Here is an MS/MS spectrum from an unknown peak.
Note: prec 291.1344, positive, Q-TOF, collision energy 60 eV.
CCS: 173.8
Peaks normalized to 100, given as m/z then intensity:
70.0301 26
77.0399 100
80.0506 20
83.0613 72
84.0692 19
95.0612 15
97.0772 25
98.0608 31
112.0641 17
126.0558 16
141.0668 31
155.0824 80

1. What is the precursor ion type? [M+H]+
2. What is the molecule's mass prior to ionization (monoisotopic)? 290.1267
3. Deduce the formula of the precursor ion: C15H19N2O4+
4. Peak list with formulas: 155.0824 C7H11N2O2+, 141.0668 C6H9N2O2+, 98.0608 C5H8NO+, 83.0613 C4H7N2+, 77.0399 C6H5+
5. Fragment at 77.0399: C6H5+
6. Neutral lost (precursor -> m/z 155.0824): C8H8O2
7. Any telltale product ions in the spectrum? 77.0399 = phenyl
8. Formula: C15H18N2O4
9. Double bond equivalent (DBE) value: 8
10. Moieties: lactone; tertiary amine; carbamate; benzene ring; piperazine
11. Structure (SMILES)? O=C1OCCC1N1CCN(C(=O)Oc2ccccc2)CC1
